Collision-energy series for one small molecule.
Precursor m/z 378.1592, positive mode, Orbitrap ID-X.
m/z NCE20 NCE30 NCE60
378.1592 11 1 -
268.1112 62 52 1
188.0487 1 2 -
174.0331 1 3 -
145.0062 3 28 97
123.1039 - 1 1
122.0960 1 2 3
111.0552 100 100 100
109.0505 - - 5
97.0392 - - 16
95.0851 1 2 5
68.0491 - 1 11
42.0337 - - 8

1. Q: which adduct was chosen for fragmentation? [M+H]+
2. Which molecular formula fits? C17H23N5O3S
3. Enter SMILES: Cn1cc(S(=O)(=O)N2CC3CCCC3(COc3nccc(C)n3)C2)cn1
